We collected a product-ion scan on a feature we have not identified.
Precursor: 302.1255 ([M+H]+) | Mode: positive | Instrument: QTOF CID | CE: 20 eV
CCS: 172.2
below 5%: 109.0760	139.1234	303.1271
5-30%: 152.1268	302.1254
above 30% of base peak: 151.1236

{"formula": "C12H17F2N5S", "smiles": "Cn1cc(CNc2nnc(C(F)F)s2)c(C(C)(C)C)n1"}
